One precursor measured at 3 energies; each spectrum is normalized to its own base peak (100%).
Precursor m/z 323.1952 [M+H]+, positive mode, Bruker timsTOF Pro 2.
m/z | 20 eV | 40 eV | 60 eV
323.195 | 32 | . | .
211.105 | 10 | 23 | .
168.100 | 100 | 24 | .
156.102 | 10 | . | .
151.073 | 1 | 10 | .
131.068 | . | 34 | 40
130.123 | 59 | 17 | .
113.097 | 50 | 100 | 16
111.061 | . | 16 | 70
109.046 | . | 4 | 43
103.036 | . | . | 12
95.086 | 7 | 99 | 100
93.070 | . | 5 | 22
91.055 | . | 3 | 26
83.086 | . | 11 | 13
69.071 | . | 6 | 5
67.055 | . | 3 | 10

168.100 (C7H13F3N+) dominates at low energy and 95.086 (C7H11+) at high energy.
- For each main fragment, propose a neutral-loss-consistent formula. 211.105 C8H14F3N2O+; 168.100 C7H13F3N+; 156.102 C8H14NO2+; 131.068 C7H9F2+; 130.123 C7H16NO+; 113.097 C7H13O+; 103.036 C5H5F2+; 95.086 C7H11+
- Which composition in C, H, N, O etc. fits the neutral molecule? C15H25F3N2O2
- Please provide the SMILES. CC(NC(=O)NC1CCCC(C(F)(F)F)C1)C1CCOCC1
